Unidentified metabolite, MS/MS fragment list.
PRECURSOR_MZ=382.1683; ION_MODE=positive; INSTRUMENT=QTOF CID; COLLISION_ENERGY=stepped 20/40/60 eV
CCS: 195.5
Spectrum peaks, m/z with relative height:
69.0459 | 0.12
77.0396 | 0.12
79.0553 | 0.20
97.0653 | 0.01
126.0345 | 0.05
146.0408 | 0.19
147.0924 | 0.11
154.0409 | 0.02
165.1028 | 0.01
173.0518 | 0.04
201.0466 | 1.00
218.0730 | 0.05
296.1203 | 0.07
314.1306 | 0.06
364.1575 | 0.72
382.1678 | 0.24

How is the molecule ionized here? [M+H]+. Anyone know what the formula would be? C20H20FN5O2. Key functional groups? amide; alcohol; benzene ring; pyrazole; pyrimidine; aryl fluoride. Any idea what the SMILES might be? O=C(NC1CC(Cn2cccn2)CC1O)c1ccc(-c2cncnc2)cc1F.
